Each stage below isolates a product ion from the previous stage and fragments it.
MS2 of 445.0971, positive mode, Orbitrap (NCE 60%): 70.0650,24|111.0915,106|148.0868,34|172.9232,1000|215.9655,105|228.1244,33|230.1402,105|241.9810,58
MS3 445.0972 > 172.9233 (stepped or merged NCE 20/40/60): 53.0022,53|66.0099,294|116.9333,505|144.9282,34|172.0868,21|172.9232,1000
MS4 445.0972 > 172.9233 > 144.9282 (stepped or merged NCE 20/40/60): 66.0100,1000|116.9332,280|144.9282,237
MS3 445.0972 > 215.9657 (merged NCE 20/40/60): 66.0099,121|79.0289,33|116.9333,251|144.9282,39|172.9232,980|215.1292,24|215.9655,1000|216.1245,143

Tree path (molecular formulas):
C19H22BrN6O2+ -(C14H20N6)-> C5H2BrO2+ -(CO)-> C4H2BrO+
C19H22BrN6O2+ -(C12H15N5)-> C7H7BrNO2+
Precursor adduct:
[M+H]+
Molecular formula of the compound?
C19H21BrN6O2
Predicted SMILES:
Cc1nn(-c2ccc(N3CCN(C(=O)c4ccc(Br)o4)CC3)nn2)c(C)c1C
